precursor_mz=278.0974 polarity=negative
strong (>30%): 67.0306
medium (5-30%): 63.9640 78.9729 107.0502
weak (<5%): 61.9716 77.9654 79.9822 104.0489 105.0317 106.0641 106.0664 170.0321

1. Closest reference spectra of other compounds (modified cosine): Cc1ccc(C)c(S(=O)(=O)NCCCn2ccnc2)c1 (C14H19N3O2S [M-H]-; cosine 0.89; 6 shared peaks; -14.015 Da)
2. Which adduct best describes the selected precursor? [M-H]-
3. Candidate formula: C13H17N3O2S
4. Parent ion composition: C13H16N3O2S-
5. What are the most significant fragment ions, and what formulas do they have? 79.9822 H2NO2S-, 78.9729 HNO2S-, 67.0306 C3H3N2-, 63.9640 O2S-
6. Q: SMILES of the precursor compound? C(CCNS(=O)(=O)c1ccc(C)cc1)n1ccnc1
7. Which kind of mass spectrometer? Bruker timsTOF Pro 2
8. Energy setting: 60 eV
9. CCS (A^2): 167.3
